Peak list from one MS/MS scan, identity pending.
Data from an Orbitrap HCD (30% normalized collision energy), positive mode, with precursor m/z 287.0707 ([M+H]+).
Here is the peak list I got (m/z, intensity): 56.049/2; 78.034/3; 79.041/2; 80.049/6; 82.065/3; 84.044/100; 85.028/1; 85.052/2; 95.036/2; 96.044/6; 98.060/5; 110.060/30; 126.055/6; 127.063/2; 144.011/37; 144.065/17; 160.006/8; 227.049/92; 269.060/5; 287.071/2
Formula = C11H14N2O5S
Groups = carboxylic acid, sulfonamide, pyridine, morpholine
Smiles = O=C(O)CC1CN(S(=O)(=O)c2cccnc2)CCO1
